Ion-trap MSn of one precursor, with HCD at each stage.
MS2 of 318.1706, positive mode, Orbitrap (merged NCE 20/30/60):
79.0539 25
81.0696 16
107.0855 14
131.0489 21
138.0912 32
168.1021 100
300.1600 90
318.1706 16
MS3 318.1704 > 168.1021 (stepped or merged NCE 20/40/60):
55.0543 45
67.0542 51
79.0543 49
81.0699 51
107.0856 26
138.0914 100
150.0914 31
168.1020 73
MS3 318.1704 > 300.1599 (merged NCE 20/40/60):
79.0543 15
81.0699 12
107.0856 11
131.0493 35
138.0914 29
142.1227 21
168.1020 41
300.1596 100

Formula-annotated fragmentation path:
C18H24NO4+ -(C9H10O2)-> C9H14NO2+
C18H24NO4+ -(H2O)-> C18H22NO3+
Question: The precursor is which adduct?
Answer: [M+H]+
Question: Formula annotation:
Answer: C18H23NO4
Question: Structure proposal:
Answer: O=C(O)C(CC(=O)N1CCC2(CCOCC2)C1)c1ccccc1
